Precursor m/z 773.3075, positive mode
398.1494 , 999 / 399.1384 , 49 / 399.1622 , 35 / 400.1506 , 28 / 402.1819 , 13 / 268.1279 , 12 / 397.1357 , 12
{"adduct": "[2M+Na]+", "formula": "C22H21N3O3", "instrument": "Bruker timsTOF Pro 2", "collision_energy": "40 eV", "ccs": "272.4"}
